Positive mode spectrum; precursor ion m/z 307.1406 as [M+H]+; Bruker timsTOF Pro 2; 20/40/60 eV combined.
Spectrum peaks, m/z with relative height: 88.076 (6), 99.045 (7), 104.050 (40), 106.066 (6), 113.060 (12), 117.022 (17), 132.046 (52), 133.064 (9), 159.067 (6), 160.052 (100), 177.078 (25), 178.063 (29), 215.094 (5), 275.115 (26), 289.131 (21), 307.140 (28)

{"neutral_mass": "306.1328", "precursor_ion": "C14H19N4O4+", "fragments": "289.131 C14H17N4O3+, 275.115 C13H15N4O3+, 177.078 C8H9N4O+, 160.052 C8H6N3O+, 113.060 C6H9O2+", "neutral_losses": "H2O (water) to 289.131; CH4O (methanol) to 275.115", "formula": "C14H18N4O4", "rdbe": "8", "groups": "carboxylic acid, amide, methoxy, benzene ring", "smiles": "COCC(C)(CC(=O)O)NC(=O)c1ccc2c(c1)nnn2C"}
